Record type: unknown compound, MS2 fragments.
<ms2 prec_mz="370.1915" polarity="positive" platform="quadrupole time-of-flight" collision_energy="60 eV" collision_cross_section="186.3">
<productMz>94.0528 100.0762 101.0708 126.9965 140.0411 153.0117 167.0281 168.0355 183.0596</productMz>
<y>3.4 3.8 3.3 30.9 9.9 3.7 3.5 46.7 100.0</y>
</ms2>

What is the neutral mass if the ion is [M+H]+? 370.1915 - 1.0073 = 369.1842 Da.
Against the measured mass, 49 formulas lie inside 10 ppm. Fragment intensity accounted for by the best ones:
C16H33ClNO4P +1.8 ppm, 92%
C16H27N5O3S +2.1 ppm, 100%
C10H28N9O2PS +4.9 ppm, 96%
C11H25F2N9OS -7.7 ppm, 96%
Taking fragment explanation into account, C16H27N5O3S ranks highest (+2.1 ppm; RDBE 6).
Which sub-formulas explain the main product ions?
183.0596 C8H11N2OS+, loss of C8H17N3O2
153.0117 C6H5N2OS+, loss of C10H23N3O2
140.0411 C6H8N2S+, loss of C10H20N3O3
126.9965 C4H3N2OS+, loss of C12H25N3O2
100.0762 C5H10NO+, loss of C11H18N4O2S; methylene-morpholinium
Fragment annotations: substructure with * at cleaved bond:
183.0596 *C(=O)Nc1ncc(C(C)(C)C)s1
126.9965 *C(=O)Nc1ncc(*)s1
100.0762 *CC1CN(*)CCO1
With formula C16H27N5O3S, the structure that explains the spectrum is CN(CC(N)=O)CC1CN(C(=O)Nc2ncc(C(C)(C)C)s2)CCO1.
